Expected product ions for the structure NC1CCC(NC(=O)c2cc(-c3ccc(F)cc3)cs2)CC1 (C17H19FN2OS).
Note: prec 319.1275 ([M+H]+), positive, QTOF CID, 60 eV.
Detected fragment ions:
strong (>30%): 133.045
medium (5-30%): 79.055 81.071 115.054 177.018 205.013
weak (<5%): 77.038 146.052 146.057 159.026 207.012
